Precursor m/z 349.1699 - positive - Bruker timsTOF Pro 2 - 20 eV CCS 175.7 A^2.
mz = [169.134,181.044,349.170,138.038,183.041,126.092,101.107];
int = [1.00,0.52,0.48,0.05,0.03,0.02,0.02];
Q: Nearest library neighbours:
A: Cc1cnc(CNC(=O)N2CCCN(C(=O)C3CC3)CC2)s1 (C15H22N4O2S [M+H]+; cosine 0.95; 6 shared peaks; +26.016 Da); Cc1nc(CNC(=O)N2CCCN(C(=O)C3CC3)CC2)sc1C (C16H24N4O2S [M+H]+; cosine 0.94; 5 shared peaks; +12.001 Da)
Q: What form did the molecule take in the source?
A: [M+H]+
Q: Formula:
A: C17H24N4O2S
Q: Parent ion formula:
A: C17H25N4O2S+
Q: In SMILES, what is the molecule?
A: O=C(NCc1nc(C2CC2)cs1)N1CCCN(C(=O)C2CC2)CC1
Q: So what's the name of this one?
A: 4-cyclopropanecarbonyl-N-[(4-cyclopropyl-1,3-thiazol-2-yl)methyl]-1,4-diazepane-1-carboxamide
